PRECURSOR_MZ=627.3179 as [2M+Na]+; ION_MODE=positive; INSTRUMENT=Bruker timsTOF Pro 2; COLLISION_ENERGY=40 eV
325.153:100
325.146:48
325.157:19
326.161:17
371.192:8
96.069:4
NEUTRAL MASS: 302.1630
FORMULA: C17H22N2O3
FRAGMENTS: 325.153 C17H22N2NaO3+, 96.069 C5H8N2+
GROUPS: amide; alcohol; primary amine; benzene ring; piperidine; furan
SMILES: C1CN(C(=O)c2coc3cc(C)c(C)cc23)CCC1(O)CN
